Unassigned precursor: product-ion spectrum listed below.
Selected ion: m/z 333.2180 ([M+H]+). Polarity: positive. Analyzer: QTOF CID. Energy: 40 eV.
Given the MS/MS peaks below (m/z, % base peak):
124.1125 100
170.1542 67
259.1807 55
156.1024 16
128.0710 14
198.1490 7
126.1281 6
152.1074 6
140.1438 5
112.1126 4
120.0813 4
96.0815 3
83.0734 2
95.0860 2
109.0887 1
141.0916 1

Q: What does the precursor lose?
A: C3H6O2 (C3H6O2 (methyl acetate or propionic acid)) to 259.1807
Q: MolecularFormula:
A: C19H28N2O3
Q: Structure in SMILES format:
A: CCCC1(C(=O)OCC)CCCN1CC(=O)Nc1ccccc1C
